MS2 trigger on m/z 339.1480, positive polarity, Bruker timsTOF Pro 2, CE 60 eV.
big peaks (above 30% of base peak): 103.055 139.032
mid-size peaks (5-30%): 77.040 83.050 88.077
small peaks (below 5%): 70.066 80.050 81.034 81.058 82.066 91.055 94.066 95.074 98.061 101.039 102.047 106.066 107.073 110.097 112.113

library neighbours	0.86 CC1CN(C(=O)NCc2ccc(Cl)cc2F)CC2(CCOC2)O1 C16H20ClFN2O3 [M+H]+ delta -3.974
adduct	[M+H]+
formula	C17H23ClN2O3
rdbe	7
name	N-[(5-chloro-2-methylphenyl)methyl]-7-methyl-2,6-dioxa-9-azaspiro[4.5]decane-9-carboxamide
smiles	Cc1ccc(Cl)cc1CNC(=O)N1CC(C)OC2(CCOC2)C1
